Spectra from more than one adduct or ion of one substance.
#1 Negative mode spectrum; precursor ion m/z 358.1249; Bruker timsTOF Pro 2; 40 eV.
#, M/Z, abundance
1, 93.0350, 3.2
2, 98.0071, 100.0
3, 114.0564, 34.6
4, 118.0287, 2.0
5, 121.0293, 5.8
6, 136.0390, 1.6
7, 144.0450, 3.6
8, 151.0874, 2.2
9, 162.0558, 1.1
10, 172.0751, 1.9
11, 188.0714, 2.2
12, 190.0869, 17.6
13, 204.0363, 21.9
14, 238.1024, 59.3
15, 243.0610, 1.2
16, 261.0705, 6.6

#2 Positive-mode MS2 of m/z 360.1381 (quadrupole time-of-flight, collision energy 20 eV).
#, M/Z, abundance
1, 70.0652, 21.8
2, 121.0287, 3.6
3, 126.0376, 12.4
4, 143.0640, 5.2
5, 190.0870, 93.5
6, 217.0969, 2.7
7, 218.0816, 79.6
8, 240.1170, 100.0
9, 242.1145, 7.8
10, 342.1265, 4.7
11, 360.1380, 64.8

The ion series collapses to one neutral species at 359.1322 from 358.1249 as [M-H]-; 359.1308 from 360.1381 as [M+H]+.
- Anyone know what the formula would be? C18H21N3O3S
- What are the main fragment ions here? from the [M-H]- precursor, 238.1024 C11H16N3OS-, 204.0363 C10H8N2OS-, 190.0869 C11H12NO2-, 121.0293 C7H5O2-, 98.0071 C4H4NS-
- Structural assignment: Cc1csc(C(C)NC(=O)C2CCCN2C(=O)c2ccccc2O)n1
